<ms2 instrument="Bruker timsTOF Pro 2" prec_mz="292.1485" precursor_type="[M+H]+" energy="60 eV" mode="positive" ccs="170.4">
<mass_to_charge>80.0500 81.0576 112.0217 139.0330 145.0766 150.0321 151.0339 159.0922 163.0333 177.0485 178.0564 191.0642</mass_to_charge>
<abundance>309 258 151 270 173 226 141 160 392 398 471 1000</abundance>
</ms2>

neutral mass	291.1405
formula	C15H21N3OS
smiles	CCC(C)NC(=O)CCc1csc2nc(C3CC3)cn12
